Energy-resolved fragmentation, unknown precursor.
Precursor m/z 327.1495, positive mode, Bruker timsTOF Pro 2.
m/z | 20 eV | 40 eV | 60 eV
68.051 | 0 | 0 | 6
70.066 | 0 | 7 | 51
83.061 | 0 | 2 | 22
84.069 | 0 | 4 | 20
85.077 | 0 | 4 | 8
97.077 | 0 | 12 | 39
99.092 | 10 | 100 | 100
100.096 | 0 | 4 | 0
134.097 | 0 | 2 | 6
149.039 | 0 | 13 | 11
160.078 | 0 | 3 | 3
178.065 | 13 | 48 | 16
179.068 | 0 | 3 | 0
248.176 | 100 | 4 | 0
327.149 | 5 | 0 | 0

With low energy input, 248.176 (C14H22N3O+) is the prominent product ion; with high energy input, 99.092 (C5H11N2+) is.
Adduct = [M+H]+
Fragments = 248.176 C14H22N3O+; 99.092 C5H11N2+; 97.077 C5H9N2+; 84.069 C4H8N2+; 83.061 C4H7N2+; 70.066 C4H8N+
Formula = C14H22N4O3S
Smiles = Cc1cc(C)cc(NC(=O)CN2CCN(S(N)(=O)=O)CC2)c1
